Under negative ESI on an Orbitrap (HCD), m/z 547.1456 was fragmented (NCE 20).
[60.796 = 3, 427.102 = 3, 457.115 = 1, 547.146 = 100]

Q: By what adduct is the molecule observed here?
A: [M-H]-
Q: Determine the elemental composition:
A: C26H28O13
Q: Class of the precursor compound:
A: Flavonoids / Flavonoid glycosides
Q: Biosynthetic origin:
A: Shikimates and Phenylpropanoids; Flavonoids
Q: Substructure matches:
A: phenol; alcohol; benzene ring
Q: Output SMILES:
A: O=c1cc(-c2ccccc2)oc2c(C3OCC(O)C(O)C3O)c(O)c(C3OC(CO)C(O)C(O)C3O)c(O)c12
Q: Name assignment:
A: Chrysin 6-C-glucoside 8-C-arabinoside
Q: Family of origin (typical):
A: Lamiaceae
